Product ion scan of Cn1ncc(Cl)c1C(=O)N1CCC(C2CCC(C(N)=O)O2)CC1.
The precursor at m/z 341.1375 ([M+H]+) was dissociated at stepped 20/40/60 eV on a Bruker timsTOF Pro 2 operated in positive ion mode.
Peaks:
91.0552 58 C7H7+
93.0706 35 C7H9+
119.0862 81 C9H11+
137.0963 26 C9H13O+
143.0014 999 C5H4ClN2O+
147.0812 46 C10H11O+
164.1075 68 C10H14NO+
172.0282 80 C6H7ClN3O+
225.1242 24 C11H17N2O3+
278.1052 70 C14H17ClN3O+
296.1169 388 C14H19ClN3O2+
341.1379 680 C15H22ClN4O3+
Collision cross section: 170.7
